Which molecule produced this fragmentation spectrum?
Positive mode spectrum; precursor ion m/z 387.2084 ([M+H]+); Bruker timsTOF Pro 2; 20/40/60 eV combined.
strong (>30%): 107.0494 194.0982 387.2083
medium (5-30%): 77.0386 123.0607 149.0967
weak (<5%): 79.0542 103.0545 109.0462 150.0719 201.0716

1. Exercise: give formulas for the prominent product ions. 194.0982 C11H13FNO+, 109.0462 C7H6F+, 107.0494 C7H7O+, 103.0545 C8H7+, 77.0386 C6H5+
2. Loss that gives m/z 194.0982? C11H15NO2
3. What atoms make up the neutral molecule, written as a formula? C22H27FN2O3
4. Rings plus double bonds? 10
5. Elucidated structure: CC(C)Oc1ccc(CNC(=O)C(c2ccccc2F)N2CCOCC2)cc1
6. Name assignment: 2-(2-fluorophenyl)-2-(morpholin-4-yl)-N-{[4-(propan-2-yloxy)phenyl]methyl}acetamide
